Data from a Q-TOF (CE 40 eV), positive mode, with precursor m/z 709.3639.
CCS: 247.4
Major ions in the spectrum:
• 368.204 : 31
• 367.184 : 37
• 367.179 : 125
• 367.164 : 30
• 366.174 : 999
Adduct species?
[2M+Na]+
Monoisotopic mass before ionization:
343.1871
So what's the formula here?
C17H24F3N3O
What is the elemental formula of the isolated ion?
C34H48F6N6NaO2+
Anyone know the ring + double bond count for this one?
6
